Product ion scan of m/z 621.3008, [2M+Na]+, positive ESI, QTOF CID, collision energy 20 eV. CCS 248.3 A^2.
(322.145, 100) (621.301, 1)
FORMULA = C15H25NO3S
FRAGMENTS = 322.145 C15H25NNaO3S+
